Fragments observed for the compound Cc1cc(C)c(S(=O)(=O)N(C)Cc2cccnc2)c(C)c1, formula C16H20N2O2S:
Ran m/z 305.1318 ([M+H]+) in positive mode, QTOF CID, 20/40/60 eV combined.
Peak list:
abundant:
305.1325 [C16H21N2O2S+]	107.0608 [C6H7N2+]	121.0765 [C7H9N2+]	93.0578 [C6H7N+]
less abundant:
122.0838 [C7H10N2+]	79.0422 [C5H5N+]	80.0497 [C5H6N+]
low abundance:
92.0500 [C6H6N+]
